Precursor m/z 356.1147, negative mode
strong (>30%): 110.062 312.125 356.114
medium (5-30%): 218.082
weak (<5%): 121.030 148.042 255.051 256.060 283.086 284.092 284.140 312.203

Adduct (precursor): [M-H]-
Exact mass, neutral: 357.1212
Formula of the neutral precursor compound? C19H19NO6
Key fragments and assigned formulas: 312.125 C18H18NO4-; 218.082 C12H12NO3-; 110.062 C6H8NO-
Which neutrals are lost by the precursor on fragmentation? CO2 (carbon dioxide) to 312.125
Structural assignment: Cc1oc(CNC(=O)C2CC2c2ccc3c(c2)OCCO3)cc1C(=O)O
Instrument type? Bruker timsTOF Pro 2
Collision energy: 20 eV
Collision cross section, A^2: 182.1
